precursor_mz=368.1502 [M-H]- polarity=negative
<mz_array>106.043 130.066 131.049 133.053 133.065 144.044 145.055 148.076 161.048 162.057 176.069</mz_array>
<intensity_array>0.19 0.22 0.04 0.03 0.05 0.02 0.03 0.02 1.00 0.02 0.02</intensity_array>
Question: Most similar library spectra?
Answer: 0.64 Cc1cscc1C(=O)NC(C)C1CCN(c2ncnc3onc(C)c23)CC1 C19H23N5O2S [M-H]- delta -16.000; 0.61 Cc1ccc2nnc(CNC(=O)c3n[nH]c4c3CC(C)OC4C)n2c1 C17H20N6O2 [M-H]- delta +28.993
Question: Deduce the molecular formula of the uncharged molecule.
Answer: C21H23NO5
Question: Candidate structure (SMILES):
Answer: COc1cc2c(cc1OC)CN(C(=O)CCc1ccc(C(=O)O)cc1)CC2
Question: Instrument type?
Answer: Bruker timsTOF Pro 2
Question: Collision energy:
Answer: 60 eV
Question: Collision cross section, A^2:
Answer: 181.4
